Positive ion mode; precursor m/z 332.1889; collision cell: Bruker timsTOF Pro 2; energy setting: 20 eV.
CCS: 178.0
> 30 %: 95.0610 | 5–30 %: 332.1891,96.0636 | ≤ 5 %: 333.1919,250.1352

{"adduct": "[M+H]+", "formula": "C17H22FN5O", "smiles": "n1(C)cc(CN2CC(F)CC2CN(C)C(=O)c2ccncc2)cn1"}
